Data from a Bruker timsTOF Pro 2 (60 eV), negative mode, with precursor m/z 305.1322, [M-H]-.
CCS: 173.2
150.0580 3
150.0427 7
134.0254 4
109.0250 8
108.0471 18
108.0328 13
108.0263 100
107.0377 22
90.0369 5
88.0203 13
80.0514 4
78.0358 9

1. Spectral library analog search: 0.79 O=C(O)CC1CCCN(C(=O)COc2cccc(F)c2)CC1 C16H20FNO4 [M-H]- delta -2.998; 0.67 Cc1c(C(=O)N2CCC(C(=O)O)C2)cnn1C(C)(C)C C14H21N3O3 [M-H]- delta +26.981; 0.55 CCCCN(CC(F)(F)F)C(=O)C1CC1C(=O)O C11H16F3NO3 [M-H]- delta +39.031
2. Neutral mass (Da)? 306.1391
3. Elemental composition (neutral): C13H20F2N2O4
4. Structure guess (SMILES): CNC(=O)C(F)(F)C1(O)CCN(C(=O)OCC2CC2)CC1
